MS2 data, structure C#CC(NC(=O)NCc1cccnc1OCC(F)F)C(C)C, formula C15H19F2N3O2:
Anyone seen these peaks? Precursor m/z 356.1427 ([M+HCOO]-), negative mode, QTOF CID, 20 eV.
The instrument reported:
137.0706(3) [C7H9N2O-], 139.0887(4), 185.0605(7), 187.0711(2), 201.1004(3), 213.0472(10), 228.1140(51) [C13H14N3O-], 264.1170(12), 270.1247(15) [C15H16N3O2-], 284.1217(88) [C13H16F2N3O2-], 290.1313(67) [C15H17FN3O2-], 310.1368(100) [C15H18F2N3O2-]
Collision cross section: 182.8
